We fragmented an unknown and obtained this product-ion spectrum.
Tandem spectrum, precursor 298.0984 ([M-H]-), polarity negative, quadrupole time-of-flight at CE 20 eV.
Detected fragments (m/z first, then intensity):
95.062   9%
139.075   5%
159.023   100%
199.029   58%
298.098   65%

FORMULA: C11H17N5O3S
SMILES: CCn1cc(S(=O)(=O)Nc2noc(C(C)(C)C)n2)cn1
